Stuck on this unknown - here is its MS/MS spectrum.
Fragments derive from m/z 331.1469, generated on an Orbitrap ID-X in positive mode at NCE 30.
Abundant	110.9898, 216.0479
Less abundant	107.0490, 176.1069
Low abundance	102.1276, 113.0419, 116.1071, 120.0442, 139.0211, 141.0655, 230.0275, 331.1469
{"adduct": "[M+H]+", "neutral_mass": "330.1402", "formula": "C18H22N2O2S", "smiles": "c1ccc(C(=O)Nc2ccc(CN3CC(C)OC(C)C3)cc2)s1"}
